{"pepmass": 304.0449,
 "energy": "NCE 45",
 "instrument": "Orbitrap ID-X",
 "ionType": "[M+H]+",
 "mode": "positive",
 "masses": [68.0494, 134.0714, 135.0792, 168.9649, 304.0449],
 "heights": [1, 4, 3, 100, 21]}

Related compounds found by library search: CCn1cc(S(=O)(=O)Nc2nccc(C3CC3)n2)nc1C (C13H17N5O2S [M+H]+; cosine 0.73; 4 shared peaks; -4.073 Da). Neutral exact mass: 303.0371. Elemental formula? C14H14BrN3. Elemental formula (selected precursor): C14H15BrN3+. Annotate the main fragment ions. 168.9649 C7H6Br+; 134.0714 C7H8N3+. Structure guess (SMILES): Brc1cccc(CNc2ccnc(C3CC3)n2)c1.
